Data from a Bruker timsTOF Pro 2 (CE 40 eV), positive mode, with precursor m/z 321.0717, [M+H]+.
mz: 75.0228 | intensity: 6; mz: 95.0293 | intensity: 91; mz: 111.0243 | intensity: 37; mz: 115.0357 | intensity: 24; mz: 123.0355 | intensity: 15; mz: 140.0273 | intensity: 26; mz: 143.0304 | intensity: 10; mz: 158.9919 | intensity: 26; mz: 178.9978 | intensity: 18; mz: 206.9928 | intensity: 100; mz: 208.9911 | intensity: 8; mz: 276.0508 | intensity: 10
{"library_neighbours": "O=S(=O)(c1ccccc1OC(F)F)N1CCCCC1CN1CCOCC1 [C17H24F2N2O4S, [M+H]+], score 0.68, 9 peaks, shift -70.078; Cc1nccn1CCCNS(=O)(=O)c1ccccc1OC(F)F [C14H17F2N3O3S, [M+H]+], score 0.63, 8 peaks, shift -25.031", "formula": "C12H14F2N2O4S", "rdbe": "6", "smiles": "NC(=O)C1CCCN1S(=O)(=O)c1ccccc1OC(F)F"}
